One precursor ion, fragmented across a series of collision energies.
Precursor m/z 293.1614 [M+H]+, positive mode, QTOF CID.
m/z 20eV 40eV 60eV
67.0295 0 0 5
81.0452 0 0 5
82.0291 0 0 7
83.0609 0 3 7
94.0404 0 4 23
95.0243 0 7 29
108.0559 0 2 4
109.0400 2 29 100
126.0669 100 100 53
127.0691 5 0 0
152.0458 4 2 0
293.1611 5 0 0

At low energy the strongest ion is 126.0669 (C5H8N3O+), but at high energy 109.0400 (C5H5N2O+) outgrows it.
Formula: C14H20N4O3
Smiles: COc1nccc(NC(=O)NC2CCOC(C3CC3)C2)n1
